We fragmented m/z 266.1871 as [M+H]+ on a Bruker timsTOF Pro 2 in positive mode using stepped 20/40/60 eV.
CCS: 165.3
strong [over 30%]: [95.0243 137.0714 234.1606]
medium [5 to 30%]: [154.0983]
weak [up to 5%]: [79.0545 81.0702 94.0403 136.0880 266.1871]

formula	C14H23N3O2
smiles	COC1(C(C)NC(=O)c2ccn(C(C)C)n2)CCC1
